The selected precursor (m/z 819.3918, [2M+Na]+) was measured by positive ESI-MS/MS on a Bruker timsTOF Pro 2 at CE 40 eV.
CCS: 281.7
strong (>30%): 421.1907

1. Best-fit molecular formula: C23H27FN2O3
